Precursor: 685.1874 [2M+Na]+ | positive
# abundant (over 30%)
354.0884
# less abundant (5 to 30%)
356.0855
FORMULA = C15H19ClFNO4
PRECURSOR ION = C30H38Cl2F2N2NaO8+
INSTRUMENT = Bruker timsTOF Pro 2
COLLISION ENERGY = 40 eV
CCS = 260.7
